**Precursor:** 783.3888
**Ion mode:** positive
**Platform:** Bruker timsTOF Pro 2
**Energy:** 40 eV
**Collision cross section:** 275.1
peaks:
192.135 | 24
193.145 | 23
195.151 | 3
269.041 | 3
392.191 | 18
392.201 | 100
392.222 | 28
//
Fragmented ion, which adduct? [2M+H]+
Formula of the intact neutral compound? C23H25N3O3
Looking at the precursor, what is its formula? C46H51N6O6+
Annotated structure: CCOc1ccc(C2CCCN2C(=O)CCc2nc3ccccc3c(=O)[nH]2)cc1
